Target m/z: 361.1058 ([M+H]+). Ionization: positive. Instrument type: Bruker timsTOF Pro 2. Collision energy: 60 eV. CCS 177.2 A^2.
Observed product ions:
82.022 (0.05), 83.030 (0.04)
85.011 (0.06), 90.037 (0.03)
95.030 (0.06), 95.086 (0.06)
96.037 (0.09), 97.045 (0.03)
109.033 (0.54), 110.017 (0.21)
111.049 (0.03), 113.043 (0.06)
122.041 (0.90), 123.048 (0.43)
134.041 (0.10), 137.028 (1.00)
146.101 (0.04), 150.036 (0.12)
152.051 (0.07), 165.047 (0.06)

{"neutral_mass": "360.0978", "precursor_ion": "C15H22FN2O3S2+", "fragments": "150.036 C8H5FNO+; 134.041 C8H5FN+; 122.041 C7H5FN+", "formula": "C15H21FN2O3S2", "groups": "amide, aniline nitrogen, sulfonamide, thioether, benzene ring, aryl fluoride", "smiles": "CC(C)C1CN(C(=O)c2cc(F)ccc2NS(C)(=O)=O)CCS1"}
